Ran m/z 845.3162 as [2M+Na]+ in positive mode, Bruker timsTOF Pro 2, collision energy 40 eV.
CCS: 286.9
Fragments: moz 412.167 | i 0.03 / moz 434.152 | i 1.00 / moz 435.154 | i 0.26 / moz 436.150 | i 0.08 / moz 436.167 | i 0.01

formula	C22H25N3O3S
